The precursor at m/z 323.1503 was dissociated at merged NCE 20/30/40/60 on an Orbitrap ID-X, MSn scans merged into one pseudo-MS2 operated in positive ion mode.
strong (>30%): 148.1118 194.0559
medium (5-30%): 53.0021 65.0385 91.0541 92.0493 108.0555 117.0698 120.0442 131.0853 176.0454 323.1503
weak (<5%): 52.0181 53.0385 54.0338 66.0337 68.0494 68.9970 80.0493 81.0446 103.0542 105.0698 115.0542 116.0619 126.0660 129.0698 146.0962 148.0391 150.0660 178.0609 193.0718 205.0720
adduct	[M+H]+
precursor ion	C18H19N4O2+
fragments	148.1118 C10H14N+, 108.0555 C5H6N3+, 91.0541 C7H7+
formula	C18H18N4O2
rdbe	12
groups	amide; benzene ring; pyrrolidine; pyrazole; pyrimidine
smiles	Cc1cc2[nH]c(=O)c(C(=O)N3CCC(c4ccccc4)C3)cn2n1
